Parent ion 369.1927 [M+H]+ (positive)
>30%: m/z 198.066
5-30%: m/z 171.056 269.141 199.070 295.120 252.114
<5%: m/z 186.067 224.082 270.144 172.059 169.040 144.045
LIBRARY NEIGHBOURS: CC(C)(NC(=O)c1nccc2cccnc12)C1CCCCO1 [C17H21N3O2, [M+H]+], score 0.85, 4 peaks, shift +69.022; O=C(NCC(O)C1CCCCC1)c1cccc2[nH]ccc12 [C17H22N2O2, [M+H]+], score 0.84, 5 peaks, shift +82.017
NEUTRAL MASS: 368.1848
CANDIDATE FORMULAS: C20H24N4O3 (+1.6 ppm), C16H32O7S (-3.9 ppm), C15H30F2N4S2 (-7.0 ppm); 59 CHNOPSFCl formulas within 10 ppm
FORMULA: C20H24N4O3
FRAGMENTS: 295.120 C16H15N4O2+; 269.141 C15H17N4O+; 252.114 C15H14N3O+; 224.082 C13H10N3O+; 198.066 C11H8N3O+; 186.067 C10H8N3O+; 171.056 C10H7N2O+
NEUTRAL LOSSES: C5H8O2 (a Boc group, as isobutene + CO2) to 269.141
SMILES: CC(C)(C)OC(=O)NC1CCN(c2ncnc3c2oc2ccccc23)CC1
INSTRUMENT: Bruker timsTOF Pro 2
COLLISION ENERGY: 60 eV
CCS: 196.8
